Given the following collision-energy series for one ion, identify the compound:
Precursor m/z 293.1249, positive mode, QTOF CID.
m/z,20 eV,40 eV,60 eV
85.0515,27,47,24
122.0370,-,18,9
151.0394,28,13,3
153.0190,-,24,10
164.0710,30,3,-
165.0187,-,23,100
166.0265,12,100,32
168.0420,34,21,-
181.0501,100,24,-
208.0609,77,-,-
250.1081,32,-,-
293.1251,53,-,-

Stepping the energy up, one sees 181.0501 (C9H9O4+) lose its lead to 165.0187 (C8H5O4+).
Adduct: [M+H]+
Fragments: 181.0501 C9H9O4+, 165.0187 C8H5O4+, 151.0394 C8H7O3+, 85.0515 C2H5N4+
Formula: C13H16N4O4
Smiles: CCCn1nnnc1COc1ccc(C(=O)O)cc1OC
